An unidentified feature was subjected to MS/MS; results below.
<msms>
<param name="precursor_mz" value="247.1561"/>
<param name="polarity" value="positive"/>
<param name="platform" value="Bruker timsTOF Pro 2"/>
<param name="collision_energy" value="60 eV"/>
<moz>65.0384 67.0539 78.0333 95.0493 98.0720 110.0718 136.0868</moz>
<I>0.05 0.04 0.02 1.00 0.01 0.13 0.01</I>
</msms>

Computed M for [M+H]+: 247.1561 - 1.0073 = 246.1488
Candidates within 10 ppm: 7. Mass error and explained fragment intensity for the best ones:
C10H19FN4O2 -1.5 ppm, 98%
C13H18N4O +3.1 ppm, 100%
C11H23N2O2P -3.6 ppm, 99%
C12H23ClN2O -4.3 ppm, 15%
On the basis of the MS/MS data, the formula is C13H18N4O (+3.1 ppm; 7 rings and double bonds).
Sub-formulas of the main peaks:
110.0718 C5H8N3+, loss of C8H11NO
95.0493 C6H7O+, loss of C7H12N4
67.0539 C5H7+, loss of C8H12N4O
65.0384 C5H5+, loss of C8H14N4O
The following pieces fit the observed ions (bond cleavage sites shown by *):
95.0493 *Cc1ccc(C)o1
Verdict: Cc1nc2n(n1)CC(NCc1ccc(C)o1)CC2 (formula C13H18N4O).
